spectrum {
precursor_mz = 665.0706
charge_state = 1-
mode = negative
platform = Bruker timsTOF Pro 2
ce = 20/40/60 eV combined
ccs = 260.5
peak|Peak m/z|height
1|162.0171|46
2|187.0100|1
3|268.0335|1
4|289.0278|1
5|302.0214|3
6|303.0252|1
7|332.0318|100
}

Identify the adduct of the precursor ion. [2M-H]-
Neutral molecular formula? C12H10F3N3O3S
Can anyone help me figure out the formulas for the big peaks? 162.0171 C6H3F3NO-
Elucidated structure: O=C(Nc1nc(CCO)cs1)c1c[nH]c(=O)c(C(F)(F)F)c1
